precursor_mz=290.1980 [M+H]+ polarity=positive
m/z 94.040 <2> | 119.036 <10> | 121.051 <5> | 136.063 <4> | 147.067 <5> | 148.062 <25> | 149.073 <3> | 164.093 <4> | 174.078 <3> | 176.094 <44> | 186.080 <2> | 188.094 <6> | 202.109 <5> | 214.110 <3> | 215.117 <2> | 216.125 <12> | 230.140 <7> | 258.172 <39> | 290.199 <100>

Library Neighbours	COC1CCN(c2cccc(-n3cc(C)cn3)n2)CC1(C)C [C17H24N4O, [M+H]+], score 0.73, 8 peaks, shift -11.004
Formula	C15H23N5O
Neutral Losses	CH4O (methanol) to 258.172
Smiles	CCn1cnc2c(N3CCC(OC)C(C)(C)C3)ncnc21
Instrument	Bruker timsTOF Pro 2
Collision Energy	20/40/60 eV combined
Ccs	168.7
